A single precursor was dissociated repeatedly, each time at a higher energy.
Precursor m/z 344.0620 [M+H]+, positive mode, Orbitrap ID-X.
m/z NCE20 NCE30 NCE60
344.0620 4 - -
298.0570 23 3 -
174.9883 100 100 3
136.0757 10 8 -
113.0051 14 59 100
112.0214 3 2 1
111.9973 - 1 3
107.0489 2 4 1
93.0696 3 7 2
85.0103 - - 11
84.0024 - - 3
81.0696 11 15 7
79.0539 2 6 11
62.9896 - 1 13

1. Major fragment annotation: 298.0570 C13H16NO3S2+, 174.9883 C6H7O2S2+, 136.0757 C8H10NO+, 85.0103 C4H5S+, 81.0696 C6H9+, 79.0539 C6H7+, 62.9896 CH3OS+
2. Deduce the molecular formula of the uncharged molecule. C14H17NO5S2
3. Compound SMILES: CS(=O)(=O)c1ccc(CNC(=O)C2(C(=O)O)CC=CCC2)s1
